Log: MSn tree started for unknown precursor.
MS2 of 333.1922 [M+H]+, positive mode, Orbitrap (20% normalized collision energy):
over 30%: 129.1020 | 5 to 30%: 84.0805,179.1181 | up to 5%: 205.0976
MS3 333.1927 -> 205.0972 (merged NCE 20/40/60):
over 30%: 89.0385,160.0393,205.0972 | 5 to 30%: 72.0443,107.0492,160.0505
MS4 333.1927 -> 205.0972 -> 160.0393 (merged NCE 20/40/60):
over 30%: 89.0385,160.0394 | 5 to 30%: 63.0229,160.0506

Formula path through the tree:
C17H25N4O3+ -(C6H12N2O)-> C11H13N2O2+ -(C2H7N)-> C9H6NO2+
Which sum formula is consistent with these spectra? C17H24N4O3. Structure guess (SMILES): CN(C)C(=O)c1ccc(CNC(=O)NC2CCCCNC2=O)cc1.
